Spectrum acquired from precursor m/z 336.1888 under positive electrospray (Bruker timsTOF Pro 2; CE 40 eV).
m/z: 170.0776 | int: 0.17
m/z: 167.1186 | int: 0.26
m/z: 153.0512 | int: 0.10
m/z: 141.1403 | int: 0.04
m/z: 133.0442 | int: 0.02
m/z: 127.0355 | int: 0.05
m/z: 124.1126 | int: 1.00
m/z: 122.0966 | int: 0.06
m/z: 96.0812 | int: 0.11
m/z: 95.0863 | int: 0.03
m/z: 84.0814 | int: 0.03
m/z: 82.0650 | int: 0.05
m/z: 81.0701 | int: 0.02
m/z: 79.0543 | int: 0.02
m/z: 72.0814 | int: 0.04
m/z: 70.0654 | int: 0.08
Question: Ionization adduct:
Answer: [M+H]+
Question: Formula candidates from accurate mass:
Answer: C10H25ClF3N7 (+0.9 ppm), C18H23F2N3O (+1.8 ppm), C15H30ClN3OS (+5.1 ppm), C21H22FN3 (+5.2 ppm), C15H27F2N3OS (-8.3 ppm); 25 CHNOPSFCl formulas within 10 ppm
Question: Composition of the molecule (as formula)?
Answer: C18H23F2N3O
Question: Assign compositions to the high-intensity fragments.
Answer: 170.0776 C9H10F2N+, 167.1186 C9H15N2O+, 153.0512 C9H7F2+, 124.1126 C8H14N+, 122.0966 C8H12N+, 96.0812 C6H10N+, 82.0650 C5H8N+, 70.0654 C4H8N+
Question: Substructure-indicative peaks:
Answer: 84.0814 = tetrahydropyridinium (piperidine type)
Question: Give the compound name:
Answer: 1-(1-cyclopropylpiperidin-4-yl)-3-[2-(2,6-difluorophenyl)cyclopropyl]urea
Question: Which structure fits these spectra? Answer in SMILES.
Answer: O=C(NC1CCN(C2CC2)CC1)NC1CC1c1c(F)cccc1F
